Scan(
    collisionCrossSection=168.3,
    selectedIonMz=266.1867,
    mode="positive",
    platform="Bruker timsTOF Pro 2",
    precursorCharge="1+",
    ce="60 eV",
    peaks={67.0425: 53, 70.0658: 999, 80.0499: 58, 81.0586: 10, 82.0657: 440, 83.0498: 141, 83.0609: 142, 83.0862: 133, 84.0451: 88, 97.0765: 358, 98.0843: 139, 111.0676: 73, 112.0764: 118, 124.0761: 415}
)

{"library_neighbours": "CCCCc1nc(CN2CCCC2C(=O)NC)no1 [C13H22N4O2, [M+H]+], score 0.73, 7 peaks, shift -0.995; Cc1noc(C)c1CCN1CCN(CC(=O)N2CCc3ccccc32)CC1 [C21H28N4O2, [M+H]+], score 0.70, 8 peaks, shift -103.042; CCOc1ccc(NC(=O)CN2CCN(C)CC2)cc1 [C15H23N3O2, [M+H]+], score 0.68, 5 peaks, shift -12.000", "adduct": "[M+H]+", "candidate_formulas": "C7H23N9S (-1.1 ppm), C14H23N3O2 (+1.5 ppm), C11H24FN3O3 (-2.8 ppm), C12H28NO3P (-4.7 ppm), C7H20FN9O (+7.3 ppm); 7 CHNOPSFCl formulas within 10 ppm", "formula": "C14H23N3O2", "fragments": "124.0761 C7H10NO+; 98.0843 C5H10N2+; 97.0765 C5H9N2+; 83.0862 C6H11+; 83.0609 C4H7N2+; 83.0498 C5H7O+; 82.0657 C5H8N+; 70.0658 C4H8N+", "rdbe": "5", "smiles": "Cc1nc(CCNC(=O)NC2CCCCC2)c(C)o1"}
